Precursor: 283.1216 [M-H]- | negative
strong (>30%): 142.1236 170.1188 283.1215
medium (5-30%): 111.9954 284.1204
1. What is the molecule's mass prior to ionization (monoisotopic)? 284.1292
2. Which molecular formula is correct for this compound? C14H21ClN2O2
3. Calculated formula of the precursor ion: C14H20ClN2O2-
4. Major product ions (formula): 170.1188 C9H16NO2-; 142.1236 C8H16NO-; 111.9954 C5H3ClN-
5. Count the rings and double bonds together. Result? 5
6. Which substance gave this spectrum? 3-chloro-N-(2,2-diethyl-4-hydroxybutyl)pyridine-4-carboxamide
7. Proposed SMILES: CCC(CC)(CCO)CNC(=O)c1ccncc1Cl
8. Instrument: Bruker timsTOF Pro 2
9. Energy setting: stepped 20/40 eV
10. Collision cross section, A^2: 166.0
